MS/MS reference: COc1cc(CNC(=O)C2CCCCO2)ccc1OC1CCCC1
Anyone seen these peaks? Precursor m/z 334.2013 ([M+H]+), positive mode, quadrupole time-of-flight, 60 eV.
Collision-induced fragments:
strong (>30%): 94.0421 [C6H6O+] 122.0368 [C7H6O2+] 137.0602 [C8H9O2+]
weak (<5%): 77.0394 [C6H5+] 91.0551 [C7H7+]
Collision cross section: 188.5
